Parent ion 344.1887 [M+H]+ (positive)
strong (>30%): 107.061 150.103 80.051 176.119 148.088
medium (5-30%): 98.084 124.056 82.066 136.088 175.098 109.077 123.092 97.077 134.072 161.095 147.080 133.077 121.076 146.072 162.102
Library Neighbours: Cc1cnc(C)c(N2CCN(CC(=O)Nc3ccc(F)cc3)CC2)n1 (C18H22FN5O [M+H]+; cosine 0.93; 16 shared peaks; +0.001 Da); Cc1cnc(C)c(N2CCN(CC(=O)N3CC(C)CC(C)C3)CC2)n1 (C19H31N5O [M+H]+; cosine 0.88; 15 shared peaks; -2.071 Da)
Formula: C18H22FN5O
Fragments: 124.056 C7H7FN+; 98.084 C5H10N2+; 82.066 C5H8N+
Smiles: Cc1cnc(C)c(N2CCN(CC(=O)Nc3ccccc3F)CC2)n1
Instrument: Bruker timsTOF Pro 2
Collision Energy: 60 eV
Ccs: 185.3
